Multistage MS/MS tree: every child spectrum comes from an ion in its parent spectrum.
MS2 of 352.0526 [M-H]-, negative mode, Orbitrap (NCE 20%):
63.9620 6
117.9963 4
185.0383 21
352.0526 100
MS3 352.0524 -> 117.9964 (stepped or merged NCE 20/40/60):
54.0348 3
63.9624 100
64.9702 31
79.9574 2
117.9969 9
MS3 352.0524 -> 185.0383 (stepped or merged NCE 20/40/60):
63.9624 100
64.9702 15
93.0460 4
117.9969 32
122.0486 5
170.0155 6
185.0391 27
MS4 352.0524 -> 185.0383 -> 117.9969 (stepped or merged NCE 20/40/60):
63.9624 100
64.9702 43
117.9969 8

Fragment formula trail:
C15H15ClN3O3S- -(C8H6ClNO)-> C7H9N2O2S-
Q: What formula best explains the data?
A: C15H16ClN3O3S
Q: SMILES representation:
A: Cc1ccc(Cl)cc1NC(=O)c1c2c(nn1C)CCS(=O)(=O)C2
